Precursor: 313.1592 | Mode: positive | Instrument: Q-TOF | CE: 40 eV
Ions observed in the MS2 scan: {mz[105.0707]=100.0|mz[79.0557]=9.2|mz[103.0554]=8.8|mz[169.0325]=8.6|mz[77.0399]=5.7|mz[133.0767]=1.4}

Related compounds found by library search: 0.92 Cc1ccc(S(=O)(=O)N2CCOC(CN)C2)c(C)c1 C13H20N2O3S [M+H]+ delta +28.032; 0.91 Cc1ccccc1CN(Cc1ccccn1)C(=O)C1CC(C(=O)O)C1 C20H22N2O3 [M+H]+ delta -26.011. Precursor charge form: [M+H]+. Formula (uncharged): C15H24N2O3S. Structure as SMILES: CCN(CC(=O)NC(C)C)S(=O)(=O)c1ccc(C)cc1C.
